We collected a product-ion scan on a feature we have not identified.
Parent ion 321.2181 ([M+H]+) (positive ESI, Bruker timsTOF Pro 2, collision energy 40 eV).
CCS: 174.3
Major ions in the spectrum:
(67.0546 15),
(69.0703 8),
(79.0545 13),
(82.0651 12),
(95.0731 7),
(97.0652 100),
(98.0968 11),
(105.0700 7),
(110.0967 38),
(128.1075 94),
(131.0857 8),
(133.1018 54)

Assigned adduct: [M+H]+. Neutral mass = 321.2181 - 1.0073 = 320.2108 Da.
Candidate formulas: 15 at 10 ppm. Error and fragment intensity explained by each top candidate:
C11H28N8OS +0.5 ppm, 81%
C18H28N2O3 +2.6 ppm, 100%
C12H29N6O2P +5.8 ppm, 81%
C18H28N2O3 is favoured by the fragmentation data (+2.6 ppm; RDBE 6).
Main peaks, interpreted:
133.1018 C10H13+, loss of C8H16N2O3
131.0857 C10H11+, loss of C8H18N2O3
128.1075 C7H14NO+, loss of C11H15NO2
110.0967 C7H12N+, loss of C11H17NO3
98.0968 C6H12N+, loss of C12H17NO3
97.0652 C6H9O+, loss of C12H20N2O2
82.0651 C5H8N+, loss of C13H21NO3
79.0545 C6H7+, loss of C12H22N2O3
67.0546 C5H7+, loss of C13H22N2O3
The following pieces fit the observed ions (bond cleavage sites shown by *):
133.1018 *CCc1c(C)cccc1C
131.0857 *CCc1c(C)cccc1C
128.1075 *N(C)CC1(*)CCOCC1
97.0652 *CC1(*)CCOCC1
Annotated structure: 1-[2-(2,6-dimethylphenyl)ethyl]-3-[(4-hydroxyoxan-4-yl)methyl]-3-methylurea (C18H28N2O3), Cc1cccc(C)c1CCNC(=O)N(C)CC1(O)CCOCC1
Isomers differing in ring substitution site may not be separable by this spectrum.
